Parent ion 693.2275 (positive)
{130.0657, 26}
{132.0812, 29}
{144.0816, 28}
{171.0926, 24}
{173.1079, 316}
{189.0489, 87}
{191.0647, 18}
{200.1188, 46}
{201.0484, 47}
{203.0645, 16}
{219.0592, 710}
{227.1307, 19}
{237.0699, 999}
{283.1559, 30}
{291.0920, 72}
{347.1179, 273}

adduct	[2M+H]+
neutral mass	346.1100
formula	C16H18N4O3S
fragments	219.0592 C11H11N2OS+; 201.0484 C11H9N2S+; 189.0489 C10H9N2S+; 173.1079 C11H13N2+
smiles	CCc1nc(CS(=O)(=O)c2nccn2-c2ccc(C)cc2C)no1
instrument	Bruker timsTOF Pro 2
collision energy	60 eV
ccs	250.7
